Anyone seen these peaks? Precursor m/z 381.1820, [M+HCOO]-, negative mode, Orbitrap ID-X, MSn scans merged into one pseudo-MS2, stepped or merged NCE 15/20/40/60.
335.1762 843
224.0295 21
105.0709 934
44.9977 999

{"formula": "C21H24N2O2", "smiles": "Cc1cccc(CC(=O)Nc2ccc(C)c(N3CCCCC3=O)c2)c1"}
